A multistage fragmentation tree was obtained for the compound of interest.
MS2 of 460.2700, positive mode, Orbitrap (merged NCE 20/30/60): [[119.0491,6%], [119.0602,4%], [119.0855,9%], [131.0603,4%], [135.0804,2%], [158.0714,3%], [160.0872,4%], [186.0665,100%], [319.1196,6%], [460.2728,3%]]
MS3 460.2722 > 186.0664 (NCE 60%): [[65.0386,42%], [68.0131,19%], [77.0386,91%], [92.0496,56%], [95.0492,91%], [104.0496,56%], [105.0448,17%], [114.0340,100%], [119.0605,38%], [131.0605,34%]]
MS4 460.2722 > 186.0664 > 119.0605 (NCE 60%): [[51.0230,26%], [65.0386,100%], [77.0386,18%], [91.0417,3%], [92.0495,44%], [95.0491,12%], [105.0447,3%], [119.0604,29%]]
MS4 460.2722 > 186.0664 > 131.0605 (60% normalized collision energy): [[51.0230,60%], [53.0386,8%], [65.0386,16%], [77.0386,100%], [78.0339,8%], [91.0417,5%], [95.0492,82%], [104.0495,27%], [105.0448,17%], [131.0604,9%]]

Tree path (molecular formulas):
C27H34N5O2+ -(C17H26N2O)-> C10H8N3O+ -(C3HNO)-> C7H7N2+
C27H34N5O2+ -(C17H26N2O)-> C10H8N3O+ -(C2HNO)-> C8H7N2+
adduct	[M+H]+
formula	C27H33N5O2
smiles	Nc1c(C(=O)NCc2ccc(C(=O)NCCCC3CCCCC3)cc2)cnn1-c1ccccc1
